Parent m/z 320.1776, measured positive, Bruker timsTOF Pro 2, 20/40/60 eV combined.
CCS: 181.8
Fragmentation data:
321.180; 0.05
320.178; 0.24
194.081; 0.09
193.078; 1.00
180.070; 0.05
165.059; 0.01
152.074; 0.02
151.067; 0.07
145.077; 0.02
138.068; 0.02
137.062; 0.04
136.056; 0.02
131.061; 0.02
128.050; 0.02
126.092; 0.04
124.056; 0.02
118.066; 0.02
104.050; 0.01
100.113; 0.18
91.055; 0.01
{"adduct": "[M+H]+", "formula": "C17H22FN3O2", "name": "6-{[2-(azepan-1-yl)-2-oxoethyl]amino}-7-fluoro-1,2,3,4-tetrahydroquinolin-2-one", "smiles": "O=C1CCc2cc(NCC(=O)N3CCCCCC3)c(F)cc2N1"}
